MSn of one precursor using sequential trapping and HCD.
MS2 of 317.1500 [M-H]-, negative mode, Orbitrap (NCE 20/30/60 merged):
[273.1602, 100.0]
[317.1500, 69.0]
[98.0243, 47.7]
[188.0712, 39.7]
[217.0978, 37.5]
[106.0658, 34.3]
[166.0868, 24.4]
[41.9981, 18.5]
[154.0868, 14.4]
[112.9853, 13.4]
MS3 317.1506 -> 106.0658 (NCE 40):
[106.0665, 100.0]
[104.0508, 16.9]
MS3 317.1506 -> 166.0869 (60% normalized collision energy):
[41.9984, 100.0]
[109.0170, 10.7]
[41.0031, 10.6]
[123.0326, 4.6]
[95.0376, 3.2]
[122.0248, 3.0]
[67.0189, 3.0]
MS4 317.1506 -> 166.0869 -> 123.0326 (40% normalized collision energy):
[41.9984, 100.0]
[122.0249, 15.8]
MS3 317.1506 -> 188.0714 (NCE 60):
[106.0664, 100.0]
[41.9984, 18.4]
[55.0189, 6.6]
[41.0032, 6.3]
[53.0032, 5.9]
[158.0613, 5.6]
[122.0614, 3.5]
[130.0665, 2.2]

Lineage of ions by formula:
C17H21N2O4- -(C10H13NO4)-> C7H8N-
C17H21N2O4- -(C8H9NO2)-> C9H12NO2- -(C3H7)-> C6H5NO2-
C17H21N2O4- -(C6H11NO2)-> C11H10NO2-
Deduce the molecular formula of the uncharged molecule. C17H22N2O4. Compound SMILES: Cc1ccc(NC(=O)C2CC(=O)N(CC(C)C)C2)cc1C(=O)O.
